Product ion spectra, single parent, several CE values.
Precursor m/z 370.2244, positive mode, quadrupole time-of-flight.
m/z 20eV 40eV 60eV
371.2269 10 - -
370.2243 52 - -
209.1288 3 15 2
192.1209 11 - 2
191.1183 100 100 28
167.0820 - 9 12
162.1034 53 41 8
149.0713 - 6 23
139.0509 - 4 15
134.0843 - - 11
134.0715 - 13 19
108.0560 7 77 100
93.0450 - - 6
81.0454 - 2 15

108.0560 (C5H6N3+) becomes the base peak at high energy, while 191.1183 (C11H15N2O+) holds that role at low energy.
adduct: [M+H]+
fragments: 209.1288 C11H17N2O2+; 191.1183 C11H15N2O+; 167.0820 C8H11N2O2+; 162.1034 C9H12N3+; 149.0713 C8H9N2O+; 134.0843 C8H10N2+; 134.0715 C7H8N3+; 108.0560 C5H6N3+
formula: C20H27N5O2
smiles: CCCN(CC)c1ccc(C(=O)OC2CCN(c3cccnn3)CC2)cn1
